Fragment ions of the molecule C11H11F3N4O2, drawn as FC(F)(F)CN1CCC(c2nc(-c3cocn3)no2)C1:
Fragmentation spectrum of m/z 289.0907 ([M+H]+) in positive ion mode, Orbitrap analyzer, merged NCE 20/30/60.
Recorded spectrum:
DOMINANT: 110.021 152.068 289.091
INTERMEDIATE: 69.033 110.035 150.053 178.061 180.063 198.074
MINOR: 41.038 80.049 162.053
